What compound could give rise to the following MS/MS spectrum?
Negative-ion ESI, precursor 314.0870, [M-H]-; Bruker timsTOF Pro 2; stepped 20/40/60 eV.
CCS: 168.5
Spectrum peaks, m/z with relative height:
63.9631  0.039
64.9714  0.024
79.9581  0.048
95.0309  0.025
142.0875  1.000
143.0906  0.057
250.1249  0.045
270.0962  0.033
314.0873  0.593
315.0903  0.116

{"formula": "C14H18FNO4S", "smiles": "O=C(O)CC1CCCN(S(=O)(=O)Cc2ccc(F)cc2)C1", "name": "2-[(3R)-1-[(4-fluorophenyl)methanesulfonyl]piperidin-3-yl]acetic acid"}
